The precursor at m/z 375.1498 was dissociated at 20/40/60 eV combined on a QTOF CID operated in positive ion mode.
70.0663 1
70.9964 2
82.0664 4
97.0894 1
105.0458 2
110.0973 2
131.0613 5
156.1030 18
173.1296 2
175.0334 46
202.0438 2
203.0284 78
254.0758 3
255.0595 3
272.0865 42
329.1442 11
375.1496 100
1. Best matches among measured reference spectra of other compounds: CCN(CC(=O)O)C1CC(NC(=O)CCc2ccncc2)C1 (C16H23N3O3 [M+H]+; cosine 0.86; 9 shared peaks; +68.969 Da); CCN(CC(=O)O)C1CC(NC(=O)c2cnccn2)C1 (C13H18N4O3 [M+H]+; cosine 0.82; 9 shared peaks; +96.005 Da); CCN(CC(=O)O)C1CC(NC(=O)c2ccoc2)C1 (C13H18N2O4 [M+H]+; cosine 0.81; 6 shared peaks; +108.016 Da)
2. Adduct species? [M+H]+
3. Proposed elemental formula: C18H22N4O3S
4. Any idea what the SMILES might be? CCN(CC(=O)O)C1CC(NC(=O)Cc2csc(-c3cccnc3)n2)C1
